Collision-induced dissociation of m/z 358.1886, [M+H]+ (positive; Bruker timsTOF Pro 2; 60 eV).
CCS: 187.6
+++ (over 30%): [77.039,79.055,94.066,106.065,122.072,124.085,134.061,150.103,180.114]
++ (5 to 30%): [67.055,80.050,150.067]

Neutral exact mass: 357.1801
Molecular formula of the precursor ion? C18H24N5O3+
Assign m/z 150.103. C8H12N3+
Top-ranked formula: C18H23N5O3
Q: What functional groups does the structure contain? methoxy; furan
Proposed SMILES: COCCn1nnc2c1CC(c1nc(-c3occc3C(C)C)no1)CC2
